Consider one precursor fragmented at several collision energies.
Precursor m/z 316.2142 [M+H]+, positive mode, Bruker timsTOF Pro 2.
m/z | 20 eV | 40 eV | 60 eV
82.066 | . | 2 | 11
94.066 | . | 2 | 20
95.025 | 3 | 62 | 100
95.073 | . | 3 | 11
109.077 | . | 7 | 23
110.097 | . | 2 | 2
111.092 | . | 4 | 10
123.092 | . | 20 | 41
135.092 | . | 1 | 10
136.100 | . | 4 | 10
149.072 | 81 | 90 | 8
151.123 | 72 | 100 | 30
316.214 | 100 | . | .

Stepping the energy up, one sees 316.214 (C17H26N5O+) lose its lead to 95.025 (C4H3N2O+).
Provide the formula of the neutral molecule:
C17H25N5O
SMILES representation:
Cc1nn(C)c(C)c1CC(C)NC(=O)c1cnn(C2CCC2)c1
